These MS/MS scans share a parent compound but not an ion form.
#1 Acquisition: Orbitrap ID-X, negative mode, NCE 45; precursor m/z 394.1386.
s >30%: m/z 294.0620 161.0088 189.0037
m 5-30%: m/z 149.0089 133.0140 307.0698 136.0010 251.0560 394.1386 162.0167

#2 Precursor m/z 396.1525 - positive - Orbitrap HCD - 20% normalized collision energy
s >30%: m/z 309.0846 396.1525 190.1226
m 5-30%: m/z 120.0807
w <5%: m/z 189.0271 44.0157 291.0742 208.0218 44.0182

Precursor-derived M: 395.1459 from 394.1386 as [M-H]-; 395.1452 from 396.1525 as [M+H]+.
What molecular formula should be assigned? C19H20F3N3O3
List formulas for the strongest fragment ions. from the [M+H]+ precursor, 309.0846 C15H12F3N2O2+, 190.1226 C12H16NO+, 120.0807 C8H10N+
Deduced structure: C1CN(CC(NC(=O)c2cc(C(F)(F)F)c[nH]c2=O)c2ccccc2)CCO1
